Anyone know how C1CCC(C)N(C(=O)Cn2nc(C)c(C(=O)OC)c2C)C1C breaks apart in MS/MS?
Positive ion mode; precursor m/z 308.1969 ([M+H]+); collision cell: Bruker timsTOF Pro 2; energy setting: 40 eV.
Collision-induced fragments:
#m/z Height Annotation
112.112 0.07 C7H14N+
126.128 0.04 C8H16N+
135.056 0.08 C7H7N2O+
138.055 0.05 C7H8NO2+
155.082 0.03 C7H11N2O2+
167.082 1.00 C8H11N2O2+
212.104 0.06 C9H14N3O3+
276.171 0.02 C15H22N3O2+
